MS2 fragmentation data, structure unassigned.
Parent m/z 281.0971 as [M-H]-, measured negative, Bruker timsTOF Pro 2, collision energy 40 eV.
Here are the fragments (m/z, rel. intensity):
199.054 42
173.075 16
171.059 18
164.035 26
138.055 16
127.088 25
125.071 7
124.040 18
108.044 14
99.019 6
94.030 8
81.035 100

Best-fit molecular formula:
C13H18N2O3S
Can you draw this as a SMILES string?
Cc1occc1C(=O)NCC(=O)NC1CCSCC1
